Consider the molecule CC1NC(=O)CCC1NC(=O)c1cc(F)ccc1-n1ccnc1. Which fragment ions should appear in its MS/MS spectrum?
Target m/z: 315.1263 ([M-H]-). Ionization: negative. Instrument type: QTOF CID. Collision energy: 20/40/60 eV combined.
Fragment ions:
90.0346 = 3
110.0413 = 57
134.0410 = 8
153.0669 = 8
161.0523 = 100
315.1266 = 48
